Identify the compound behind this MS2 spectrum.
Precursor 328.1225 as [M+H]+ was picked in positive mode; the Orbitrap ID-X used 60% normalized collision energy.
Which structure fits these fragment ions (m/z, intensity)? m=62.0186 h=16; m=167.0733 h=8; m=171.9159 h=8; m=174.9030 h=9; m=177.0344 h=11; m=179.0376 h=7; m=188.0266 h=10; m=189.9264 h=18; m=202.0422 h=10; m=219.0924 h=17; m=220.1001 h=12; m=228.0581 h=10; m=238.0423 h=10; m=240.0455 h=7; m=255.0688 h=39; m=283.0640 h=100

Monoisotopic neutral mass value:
327.1138
Report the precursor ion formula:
C18H19ClN3O+
Which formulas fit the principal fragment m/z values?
283.0640 C16H12ClN2O+; 255.0688 C15H12ClN2+; 238.0423 C15H9ClN+; 220.1001 C15H12N2+; 219.0924 C15H11N2+
Label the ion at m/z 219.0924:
C15H11N2+
In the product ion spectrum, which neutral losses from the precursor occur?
C2H7N (dimethylamine or ethylamine) to 283.0640
Give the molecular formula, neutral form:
C18H18ClN3O
Rings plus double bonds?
11
Is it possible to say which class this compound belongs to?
Aminoquinolines and derivatives
List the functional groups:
phenol; secondary amine; aniline nitrogen; benzene ring; pyridine; aryl chloride
Any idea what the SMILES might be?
CCNCc1cc(Nc2ccnc3cc(Cl)ccc23)ccc1O
State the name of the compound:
desethylamodiaquine
